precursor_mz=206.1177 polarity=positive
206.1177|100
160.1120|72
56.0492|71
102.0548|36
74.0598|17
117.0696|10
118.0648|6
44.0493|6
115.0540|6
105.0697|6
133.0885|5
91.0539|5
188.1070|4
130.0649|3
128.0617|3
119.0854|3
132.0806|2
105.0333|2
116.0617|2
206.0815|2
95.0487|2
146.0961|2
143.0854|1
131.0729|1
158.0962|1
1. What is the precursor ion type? [M+H]+
2. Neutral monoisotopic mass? 205.1103
3. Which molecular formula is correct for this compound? C12H15NO2
4. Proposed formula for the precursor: C12H16NO2+
5. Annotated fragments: 160.1120 C11H14N+; 117.0696 C9H9+; 102.0548 C4H8NO2+; 74.0598 C3H8NO+; 56.0492 C3H6N+
6. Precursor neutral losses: CH2O2 (formic acid (or H2O + CO)) to 160.1120
7. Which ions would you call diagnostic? 91.0539 = benzyl/tropylium
8. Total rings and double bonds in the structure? 6
9. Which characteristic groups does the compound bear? carboxylic acid; tertiary amine; benzene ring
10. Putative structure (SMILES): CC(C(=O)O)N1CCc2ccccc2C1
11. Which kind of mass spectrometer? Orbitrap ID-X
12. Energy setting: merged NCE 20/30/60
